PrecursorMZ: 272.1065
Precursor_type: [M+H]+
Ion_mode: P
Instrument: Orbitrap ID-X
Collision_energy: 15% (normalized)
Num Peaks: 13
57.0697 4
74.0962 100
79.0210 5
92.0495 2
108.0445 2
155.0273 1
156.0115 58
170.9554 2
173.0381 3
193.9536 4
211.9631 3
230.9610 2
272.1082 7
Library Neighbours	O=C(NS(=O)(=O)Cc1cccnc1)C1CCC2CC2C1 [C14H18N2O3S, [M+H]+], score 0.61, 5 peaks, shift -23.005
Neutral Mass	271.0991
Formula	C11H17N3O3S
Class	Benzenoids > Benzene and substituted derivatives > Benzenesulfonamides
Smiles	CCCCNC(=O)NS(=O)(=O)c1ccc(N)cc1
Name	Carbutamide
